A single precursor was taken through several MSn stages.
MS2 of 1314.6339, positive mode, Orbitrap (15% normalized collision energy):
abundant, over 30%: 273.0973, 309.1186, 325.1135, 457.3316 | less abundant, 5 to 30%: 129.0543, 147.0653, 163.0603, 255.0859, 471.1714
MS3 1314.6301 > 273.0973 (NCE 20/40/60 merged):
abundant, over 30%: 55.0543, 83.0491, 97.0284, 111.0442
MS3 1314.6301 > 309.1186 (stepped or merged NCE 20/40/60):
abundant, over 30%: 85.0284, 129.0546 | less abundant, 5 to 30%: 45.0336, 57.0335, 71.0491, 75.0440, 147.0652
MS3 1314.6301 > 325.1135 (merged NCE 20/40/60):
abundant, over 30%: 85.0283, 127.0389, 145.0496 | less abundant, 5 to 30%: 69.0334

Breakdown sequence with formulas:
C60H100NO30+ -(C48H83NO23)-> C12H17O7+
C60H100NO30+ -(C48H79NO21)-> C12H21O9+
C60H100NO30+ -(C48H79NO20)-> C12H21O10+
Name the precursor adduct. [M+NH4]+
Which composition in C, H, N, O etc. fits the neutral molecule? C60H96O30
Likely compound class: Prenol lipids / Terpene glycosides
Canonical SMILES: OC1C(O)C(OCC2OC(OC(=O)C34CCC(C)(C)CC3C3=CCC5C6(C)CC(O)C(OC7OC(CO)C(O)C(O)C7O)C(C)(C(=O)O)C6CCC5(C)C3(C)CC4)C(OC3OC(CO)C(O)C(O)C3O)C(O)C2O)OC(CO)C1OC1OC(C)C(O)C(O)C1O
